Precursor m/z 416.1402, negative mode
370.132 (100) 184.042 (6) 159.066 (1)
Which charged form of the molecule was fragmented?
[M+HCOO]-
Composition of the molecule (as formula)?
C18H21N5O2S
Which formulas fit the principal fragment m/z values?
184.042 C6H8N4OS-
What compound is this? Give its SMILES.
Cc1ccc(C)c(S(=O)(=O)NCCNc2ccc(-n3cccc3)nn2)c1
Instrument:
Orbitrap ID-X
CE:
NCE 20
